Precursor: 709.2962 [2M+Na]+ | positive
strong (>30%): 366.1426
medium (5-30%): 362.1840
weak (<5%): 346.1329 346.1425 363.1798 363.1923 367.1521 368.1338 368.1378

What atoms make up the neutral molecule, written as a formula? C16H23F2N3OS. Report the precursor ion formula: C32H46F4N6NaO2S2+. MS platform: Bruker timsTOF Pro 2. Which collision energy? 40 eV. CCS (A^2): 255.8.
